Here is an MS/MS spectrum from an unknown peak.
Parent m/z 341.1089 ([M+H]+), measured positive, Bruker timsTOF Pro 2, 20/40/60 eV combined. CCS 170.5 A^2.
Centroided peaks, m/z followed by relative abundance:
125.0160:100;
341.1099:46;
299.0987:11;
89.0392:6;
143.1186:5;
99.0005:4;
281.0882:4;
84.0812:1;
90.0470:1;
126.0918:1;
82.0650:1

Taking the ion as [M+H]+, the neutral mass is 341.1089 - 1.0073 = 340.1016 Da.
86 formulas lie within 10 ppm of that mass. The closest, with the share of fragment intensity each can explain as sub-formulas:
C11H18F2N4O4S -0.2 ppm, 100%
C16H21ClN2O2S +1.2 ppm, 100%
C15H21N2O3PS +1.7 ppm, 97%
Coverage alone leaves C16H21ClN2O2S and C11H18F2N4O4S tied. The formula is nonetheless C16H21ClN2O2S (+1.2 ppm, RDBE 7).
Here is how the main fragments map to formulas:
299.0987 C14H20ClN2OS+, loss of ketene (C2H2O)
281.0882 C14H18ClN2S+, loss of C2H4O2
143.1186 C7H15N2O+, loss of C9H7ClOS
125.0160 C7H6Cl+, loss of C9H16N2O2S; chlorobenzyl
89.0392 C7H5+, loss of C9H17ClN2O2S
Pretty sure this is CC(=O)N1CCC(CNC(=O)CSCc2ccc(Cl)cc2)C1 - formula checks out as C16H21ClN2O2S.
